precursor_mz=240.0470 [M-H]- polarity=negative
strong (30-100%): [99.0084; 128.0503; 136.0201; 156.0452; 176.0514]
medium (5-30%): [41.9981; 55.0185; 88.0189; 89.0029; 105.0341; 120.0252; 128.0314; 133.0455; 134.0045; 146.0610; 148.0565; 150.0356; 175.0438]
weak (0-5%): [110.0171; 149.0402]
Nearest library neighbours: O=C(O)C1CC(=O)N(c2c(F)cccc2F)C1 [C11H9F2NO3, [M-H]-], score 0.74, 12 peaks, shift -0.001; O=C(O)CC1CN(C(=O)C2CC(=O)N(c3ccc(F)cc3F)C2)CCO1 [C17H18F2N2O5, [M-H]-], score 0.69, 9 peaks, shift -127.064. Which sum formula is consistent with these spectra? C11H9F2NO3. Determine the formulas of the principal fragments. 176.0514 C10H7FNO-; 156.0452 C10H6NO-; 136.0201 C7H3FNO-; 128.0314 C6H4F2N-; 99.0084 C4H3O3-. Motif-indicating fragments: 41.9981 = cyanate. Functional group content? carboxylic acid, lactam, benzene ring, aryl fluoride. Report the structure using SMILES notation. O=C(O)C1CC(=O)N(c2ccc(F)cc2F)C1. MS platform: Orbitrap ID-X. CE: NCE 60.
